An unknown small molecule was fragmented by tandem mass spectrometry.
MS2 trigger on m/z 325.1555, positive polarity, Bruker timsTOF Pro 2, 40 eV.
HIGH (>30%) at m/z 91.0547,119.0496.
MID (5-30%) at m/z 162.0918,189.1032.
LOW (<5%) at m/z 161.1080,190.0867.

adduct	[M+H]+
fragments	189.1032 C11H13N2O+, 162.0918 C10H12NO+, 119.0496 C8H7O+, 91.0547 C7H7+
formula	C19H20N2O3
groups	amide, benzene ring
smiles	Cc1cccc(C(=O)NCCNC(=O)C2COc3ccccc32)c1
